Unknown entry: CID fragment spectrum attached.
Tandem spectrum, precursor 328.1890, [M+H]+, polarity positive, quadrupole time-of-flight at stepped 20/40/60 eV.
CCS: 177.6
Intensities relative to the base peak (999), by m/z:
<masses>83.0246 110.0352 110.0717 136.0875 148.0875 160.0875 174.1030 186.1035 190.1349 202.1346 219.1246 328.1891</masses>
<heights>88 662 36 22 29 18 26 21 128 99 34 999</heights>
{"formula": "C16H21N7O", "smiles": "Cn1ncc(C(=O)N2CC(c3nc(C4CC4)n[nH]3)C(C3CC3)C2)n1"}
